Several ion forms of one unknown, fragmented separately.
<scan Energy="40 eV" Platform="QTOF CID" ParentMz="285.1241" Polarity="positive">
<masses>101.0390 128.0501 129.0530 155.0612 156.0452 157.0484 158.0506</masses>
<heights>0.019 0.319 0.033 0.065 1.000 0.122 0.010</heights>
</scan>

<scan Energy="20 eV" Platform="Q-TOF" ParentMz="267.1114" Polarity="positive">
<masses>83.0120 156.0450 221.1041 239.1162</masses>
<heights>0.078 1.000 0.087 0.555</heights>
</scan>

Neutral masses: 284.1168 from 285.1241 as [M+H]+; 284.1147 from 267.1114 as [M+H-H2O]+.
formula: C16H16N2O3
fragments: from the [M+H]+ precursor, 156.0452 C10H6NO+, 155.0612 C10H7N2+, 128.0501 C9H6N+
smiles: C1CCCC1(NC(=O)c1cccc2cccnc12)C(=O)O
